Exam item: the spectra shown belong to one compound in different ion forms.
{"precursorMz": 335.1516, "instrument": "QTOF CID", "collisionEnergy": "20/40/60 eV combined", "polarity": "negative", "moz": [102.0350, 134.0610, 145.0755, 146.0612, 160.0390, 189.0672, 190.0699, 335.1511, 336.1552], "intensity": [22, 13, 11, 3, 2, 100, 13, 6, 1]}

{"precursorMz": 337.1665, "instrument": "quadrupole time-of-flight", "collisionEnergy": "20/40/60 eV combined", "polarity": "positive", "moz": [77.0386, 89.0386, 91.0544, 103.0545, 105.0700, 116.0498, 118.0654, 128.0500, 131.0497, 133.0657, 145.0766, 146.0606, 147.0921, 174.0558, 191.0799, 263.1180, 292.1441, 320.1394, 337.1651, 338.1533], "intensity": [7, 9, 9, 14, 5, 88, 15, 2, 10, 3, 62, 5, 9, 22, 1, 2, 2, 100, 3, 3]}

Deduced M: 336.1589 from 335.1516 as [M-H]-; 336.1592 from 337.1665 as [M+H]+.
formula	C19H20N4O2
fragments	from the [M-H]- precursor, 189.0672 C10H9N2O2-; 146.0612 C9H8NO-; 145.0755 C9H9N2-; 134.0610 C8H8NO-; 102.0350 C7H4N-
smiles	CN(Cc1cccc(C#N)c1)C(=O)NCCc1cccc(C(N)=O)c1
